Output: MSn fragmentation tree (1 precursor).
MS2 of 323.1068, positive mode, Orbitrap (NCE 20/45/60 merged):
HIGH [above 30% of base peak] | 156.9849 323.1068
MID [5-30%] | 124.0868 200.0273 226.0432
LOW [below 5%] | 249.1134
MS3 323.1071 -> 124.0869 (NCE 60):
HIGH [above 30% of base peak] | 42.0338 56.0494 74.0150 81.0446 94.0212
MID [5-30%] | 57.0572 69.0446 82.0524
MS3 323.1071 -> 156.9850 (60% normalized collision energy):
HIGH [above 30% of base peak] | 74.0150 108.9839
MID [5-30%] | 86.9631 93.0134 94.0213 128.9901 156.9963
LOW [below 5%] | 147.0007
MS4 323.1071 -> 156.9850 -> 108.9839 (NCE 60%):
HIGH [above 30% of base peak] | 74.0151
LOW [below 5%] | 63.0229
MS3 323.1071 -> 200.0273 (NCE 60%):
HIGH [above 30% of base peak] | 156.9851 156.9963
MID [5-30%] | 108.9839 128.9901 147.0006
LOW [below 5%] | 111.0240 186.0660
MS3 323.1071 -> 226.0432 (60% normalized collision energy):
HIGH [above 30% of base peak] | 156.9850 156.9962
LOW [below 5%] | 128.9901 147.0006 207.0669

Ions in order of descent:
C15H17ClFN4O+ -(C9H7ClFNO)-> C6H10N3+
C15H17ClFN4O+ -(C8H14N4)-> C7H3ClFO+ -(CHFO)-> C6H2Cl+
C15H17ClFN4O+ -(C6H9N3)-> C9H8ClFNO+
C15H17ClFN4O+ -(C4H7N3)-> C11H10ClFNO+
1. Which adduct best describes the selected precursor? [M+H]+
2. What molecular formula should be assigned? C15H16ClFN4O
3. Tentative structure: Cn1ccnc1N1CCN(C(=O)c2c(F)cccc2Cl)CC1
